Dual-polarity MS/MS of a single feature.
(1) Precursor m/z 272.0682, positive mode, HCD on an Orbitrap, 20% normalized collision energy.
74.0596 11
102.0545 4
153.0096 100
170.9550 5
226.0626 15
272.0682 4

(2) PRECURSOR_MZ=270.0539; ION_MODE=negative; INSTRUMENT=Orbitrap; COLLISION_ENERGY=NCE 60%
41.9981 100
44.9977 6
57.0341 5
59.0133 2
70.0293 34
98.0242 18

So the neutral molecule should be 271.0609 from 272.0682 as [M+H]+; 271.0612 from 270.0539 as [M-H]-.
Formula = C12H14ClNO4
Fragments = from the [M-H]- precursor, 98.0242 C4H4NO2-; 70.0293 C3H4NO-; 57.0341 C3H5O-; 44.9977 CHO2-; 41.9981 CNO-
Smiles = Cc1ccc(C(=O)NCC(C)(O)C(=O)O)cc1Cl
